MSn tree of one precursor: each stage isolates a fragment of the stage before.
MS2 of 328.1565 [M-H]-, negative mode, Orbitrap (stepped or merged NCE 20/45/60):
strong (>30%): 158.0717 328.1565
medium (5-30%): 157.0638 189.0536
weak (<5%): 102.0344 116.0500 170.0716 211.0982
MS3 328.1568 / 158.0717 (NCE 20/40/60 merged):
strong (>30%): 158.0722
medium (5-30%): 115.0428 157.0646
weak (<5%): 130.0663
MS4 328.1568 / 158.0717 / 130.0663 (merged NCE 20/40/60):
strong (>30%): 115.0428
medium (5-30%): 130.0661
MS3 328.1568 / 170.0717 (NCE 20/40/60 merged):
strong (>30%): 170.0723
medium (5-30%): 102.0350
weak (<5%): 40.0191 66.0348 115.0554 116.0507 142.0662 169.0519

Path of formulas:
C20H18N5-, minus C11H10N2 gives C9H8N3-, minus N2 gives C9H8N-
C20H18N5-, minus C10H10N2 gives C10H8N3-
1. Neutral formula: C20H19N5
2. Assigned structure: N#Cc1ccc(CN2CCCC2c2nc(-c3ccccc3)n[nH]2)cc1
